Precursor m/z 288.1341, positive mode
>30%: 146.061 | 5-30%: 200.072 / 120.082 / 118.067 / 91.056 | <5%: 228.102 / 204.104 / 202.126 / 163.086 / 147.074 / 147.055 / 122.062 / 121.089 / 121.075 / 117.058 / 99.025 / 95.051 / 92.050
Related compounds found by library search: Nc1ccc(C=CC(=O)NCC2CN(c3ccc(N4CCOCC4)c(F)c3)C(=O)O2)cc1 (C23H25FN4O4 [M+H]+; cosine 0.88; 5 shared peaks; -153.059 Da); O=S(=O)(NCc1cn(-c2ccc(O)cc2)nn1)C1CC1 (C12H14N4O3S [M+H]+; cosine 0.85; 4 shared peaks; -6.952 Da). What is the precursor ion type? [M+H]+. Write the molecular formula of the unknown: C15H17N3O3. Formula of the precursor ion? C15H18N3O3+. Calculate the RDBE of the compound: 9. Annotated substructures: amide; imide; urea; benzene ring. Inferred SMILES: N(C(=O)C1CCC1)c1ccc(C2CC(=O)NC(=O)N2)cc1. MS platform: Bruker timsTOF Pro 2. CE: 40 eV. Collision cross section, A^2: 177.8.
